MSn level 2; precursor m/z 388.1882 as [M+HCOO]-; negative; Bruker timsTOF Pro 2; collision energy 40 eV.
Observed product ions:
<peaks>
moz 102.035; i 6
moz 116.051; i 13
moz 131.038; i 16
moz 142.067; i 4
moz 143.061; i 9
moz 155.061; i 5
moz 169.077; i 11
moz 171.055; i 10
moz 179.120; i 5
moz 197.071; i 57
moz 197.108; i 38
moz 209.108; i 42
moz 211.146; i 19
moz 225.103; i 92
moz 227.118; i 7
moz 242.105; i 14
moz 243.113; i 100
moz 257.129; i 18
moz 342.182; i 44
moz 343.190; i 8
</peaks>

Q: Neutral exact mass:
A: 343.1896
Q: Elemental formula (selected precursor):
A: C20H26N3O5-
Q: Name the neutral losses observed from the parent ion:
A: CH2O2 (formic acid from the adduct) to 342.182
Q: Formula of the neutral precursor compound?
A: C19H25N3O3
Q: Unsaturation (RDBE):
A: 9
Q: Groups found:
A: amide, alcohol, methoxy, tertiary amine, nitrile, benzene ring, piperidine
Q: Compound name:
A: 2-{1-[(5-cyano-2-methoxyphenyl)methyl]piperidin-4-yl}-N-cyclopropyl-2-hydroxyacetamide
Q: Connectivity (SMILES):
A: COc1ccc(C#N)cc1CN1CCC(C(O)C(=O)NC2CC2)CC1
